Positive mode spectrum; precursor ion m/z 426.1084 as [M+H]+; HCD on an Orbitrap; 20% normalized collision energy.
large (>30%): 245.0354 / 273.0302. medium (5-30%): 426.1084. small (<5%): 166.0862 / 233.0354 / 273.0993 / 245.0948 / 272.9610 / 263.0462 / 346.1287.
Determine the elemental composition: C19H18F3N3O3S. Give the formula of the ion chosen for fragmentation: C19H19F3N3O3S+. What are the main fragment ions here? 273.0302 C11H8F3N2OS+; 245.0354 C10H8F3N2S+. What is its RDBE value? 11. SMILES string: O(C)c1ccc(OC)c(NC(=O)CN(C)c2nc3c(C(F)(F)F)cccc3s2)c1.
